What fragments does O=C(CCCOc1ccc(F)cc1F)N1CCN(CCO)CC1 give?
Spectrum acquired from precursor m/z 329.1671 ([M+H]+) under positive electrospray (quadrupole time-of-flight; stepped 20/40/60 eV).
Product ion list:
329.1675 1000
131.1188 944
88.0761 146
286.1253 101
199.1445 91
143.0310 69
129.1030 64
199.0568 60
157.0464 59
113.1084 59
70.0655 49
69.0340 48
